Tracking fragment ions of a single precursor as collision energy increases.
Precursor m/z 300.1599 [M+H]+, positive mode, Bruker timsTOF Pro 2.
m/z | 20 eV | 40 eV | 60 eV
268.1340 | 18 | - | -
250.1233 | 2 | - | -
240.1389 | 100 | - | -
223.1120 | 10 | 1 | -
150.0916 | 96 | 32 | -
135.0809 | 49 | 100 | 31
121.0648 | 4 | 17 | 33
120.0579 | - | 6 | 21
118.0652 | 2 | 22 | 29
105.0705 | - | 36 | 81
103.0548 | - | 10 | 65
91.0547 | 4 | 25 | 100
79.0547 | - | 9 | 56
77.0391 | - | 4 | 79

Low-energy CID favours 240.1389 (C16H18NO+), whereas high-energy CID favours 91.0547 (C7H7+).
formula: C18H21NO3
smiles: c1cccc(C(OC)C(=O)NCCc2ccc(OC)cc2)c1
